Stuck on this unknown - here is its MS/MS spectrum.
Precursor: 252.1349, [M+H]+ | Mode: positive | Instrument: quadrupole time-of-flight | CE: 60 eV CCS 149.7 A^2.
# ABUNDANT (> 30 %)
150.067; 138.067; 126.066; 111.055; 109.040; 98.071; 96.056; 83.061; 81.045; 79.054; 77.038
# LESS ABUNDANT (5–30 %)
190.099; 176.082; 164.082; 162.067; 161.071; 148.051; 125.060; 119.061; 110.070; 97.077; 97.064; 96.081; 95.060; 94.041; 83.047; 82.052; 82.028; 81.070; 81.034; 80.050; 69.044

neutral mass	251.1270
precursor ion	C12H18N3O3+
fragments	138.067 C6H8N3O+, 111.055 C5H7N2O+, 83.061 C4H7N2+
formula	C12H17N3O3
rdbe	6
groups	carboxylic acid, aniline nitrogen, piperidine
smiles	Cn1ccnc(N2CCCC(CC(=O)O)C2)c1=O
name	2-[1-(4-methyl-3-oxo-3,4-dihydropyrazin-2-yl)piperidin-3-yl]acetic acid
